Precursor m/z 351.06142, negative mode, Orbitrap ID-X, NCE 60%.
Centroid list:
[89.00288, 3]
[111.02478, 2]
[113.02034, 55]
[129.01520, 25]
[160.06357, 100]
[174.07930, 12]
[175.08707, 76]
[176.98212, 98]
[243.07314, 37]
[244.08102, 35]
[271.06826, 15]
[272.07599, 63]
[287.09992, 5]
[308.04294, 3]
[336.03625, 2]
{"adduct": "[M-H]-", "neutral_mass": "352.0693", "formula": "C16H14F2N2O3S", "rdbe": "10", "smiles": "CN1C(=O)CCc2cc(NS(=O)(=O)c3cc(F)cc(F)c3)ccc21"}
